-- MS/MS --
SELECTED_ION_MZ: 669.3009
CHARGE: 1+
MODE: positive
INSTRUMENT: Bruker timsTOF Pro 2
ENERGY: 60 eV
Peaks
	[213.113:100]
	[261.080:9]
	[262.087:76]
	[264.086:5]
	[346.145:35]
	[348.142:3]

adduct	[2M+Na]+
formula	C17H25NO3S
precursor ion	C34H50N2NaO6S2+
smiles	CC(C)(C)C(=O)Nc1cccc(CS(=O)C2CCOCC2)c1
